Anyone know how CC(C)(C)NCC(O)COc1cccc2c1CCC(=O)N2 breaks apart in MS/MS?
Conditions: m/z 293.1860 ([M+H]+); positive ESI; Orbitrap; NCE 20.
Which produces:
237.1228/100 C12H17N2O3+|293.1856/29 C16H25N2O3+|202.0858/14 C12H12NO2+|74.0596/11 C3H8NO+|57.0695/4 C4H9+|164.0702/3 C9H10NO2+
